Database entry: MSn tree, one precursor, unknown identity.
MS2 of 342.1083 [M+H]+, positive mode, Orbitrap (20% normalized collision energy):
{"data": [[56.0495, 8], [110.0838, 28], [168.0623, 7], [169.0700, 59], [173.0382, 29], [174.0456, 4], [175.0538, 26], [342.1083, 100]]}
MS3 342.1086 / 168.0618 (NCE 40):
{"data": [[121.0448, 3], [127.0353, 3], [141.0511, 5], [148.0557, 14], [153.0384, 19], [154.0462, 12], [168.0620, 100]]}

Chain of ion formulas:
C15H18F2N3O2S+, minus C6H10N2O2S gives C9H8F2N+
formula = C15H17F2N3O2S
smiles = Cc1nn(C)c(C)c1S(=O)(=O)N1CCCc2cc(F)c(F)cc21
name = 6,7-difluoro-1-[(1,3,5-trimethyl-1H-pyrazol-4-yl)sulfonyl]-1,2,3,4-tetrahydroquinoline
